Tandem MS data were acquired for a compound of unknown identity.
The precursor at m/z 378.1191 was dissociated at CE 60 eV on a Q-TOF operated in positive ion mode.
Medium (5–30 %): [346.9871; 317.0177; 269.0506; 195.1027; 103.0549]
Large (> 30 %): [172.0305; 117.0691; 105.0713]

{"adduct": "[M+H]+", "precursor_ion": "C19H24NO3S2+", "formula": "C19H23NO3S2", "smiles": "c1cc(C(C)C)ccc1CN(C(=O)c1cccs1)C1CCS(=O)(=O)C1"}
